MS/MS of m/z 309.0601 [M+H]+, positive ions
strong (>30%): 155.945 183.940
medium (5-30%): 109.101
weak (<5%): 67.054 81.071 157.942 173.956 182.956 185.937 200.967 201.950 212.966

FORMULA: C14H17BrN2O
PRECURSOR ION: C14H18BrN2O+
FRAGMENTS: 212.966 C7H6BrN2O+; 200.967 C6H6BrN2O+; 183.940 C6H3BrNO+; 155.945 C5H3BrN+; 109.101 C8H13+
GROUPS: amide, pyridine, pyrrolidine, aryl bromide
SMILES: C1CCC2(CCCC2)N1C(=O)c1ncccc1Br
INSTRUMENT: Bruker timsTOF Pro 2
COLLISION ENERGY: 40 eV
CCS: 156.9
